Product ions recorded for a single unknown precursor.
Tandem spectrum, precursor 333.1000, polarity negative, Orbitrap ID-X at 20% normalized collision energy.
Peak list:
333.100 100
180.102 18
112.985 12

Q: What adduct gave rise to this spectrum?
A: [M-H]-
Q: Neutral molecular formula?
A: C17H19ClN2O3
Q: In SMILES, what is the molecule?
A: CC12CCC(C(=O)N(NC(=O)c3ccccc3Cl)C1=O)C2(C)C
